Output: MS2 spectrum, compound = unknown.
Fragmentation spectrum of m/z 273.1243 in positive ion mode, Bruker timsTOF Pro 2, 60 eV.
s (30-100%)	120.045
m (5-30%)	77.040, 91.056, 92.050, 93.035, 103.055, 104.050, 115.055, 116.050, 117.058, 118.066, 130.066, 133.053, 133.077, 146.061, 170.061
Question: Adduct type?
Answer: [M+H]+
Question: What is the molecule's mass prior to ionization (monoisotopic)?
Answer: 272.1161
Question: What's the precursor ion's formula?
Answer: C15H17N2O3+
Question: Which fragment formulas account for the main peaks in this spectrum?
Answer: 146.061 C9H8NO+, 133.053 C8H7NO+, 120.045 C7H6NO+, 104.050 C7H6N+, 93.035 C6H5O+
Question: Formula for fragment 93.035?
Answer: C6H5O+
Question: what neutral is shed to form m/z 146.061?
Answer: C6H9NO2
Question: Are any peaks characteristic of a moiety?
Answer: 77.040 = phenyl
Question: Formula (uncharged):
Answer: C15H16N2O3
Question: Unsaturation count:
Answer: 9
Question: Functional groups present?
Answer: amide, benzene ring
Question: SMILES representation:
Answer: n1c(C)oc(C(=O)N2c3ccccc3OCC2C)c1C
